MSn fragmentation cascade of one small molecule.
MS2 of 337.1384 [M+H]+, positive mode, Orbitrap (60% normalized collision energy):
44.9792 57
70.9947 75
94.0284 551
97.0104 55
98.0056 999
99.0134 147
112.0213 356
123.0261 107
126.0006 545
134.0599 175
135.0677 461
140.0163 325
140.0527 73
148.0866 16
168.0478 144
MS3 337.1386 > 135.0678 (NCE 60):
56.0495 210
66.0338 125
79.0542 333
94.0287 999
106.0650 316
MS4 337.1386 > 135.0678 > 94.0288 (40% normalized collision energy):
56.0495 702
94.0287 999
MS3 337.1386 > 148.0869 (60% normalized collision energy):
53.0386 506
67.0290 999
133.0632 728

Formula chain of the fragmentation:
C17H22FN2O2S+ -(C9H13FNOS)-> C8H9NO+ -(C3H5)-> C5H4NO+
1. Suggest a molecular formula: C17H21FN2O2S
2. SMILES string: CC(O)(CNCc1cnc(C2CCCO2)s1)c1ccc(F)cc1
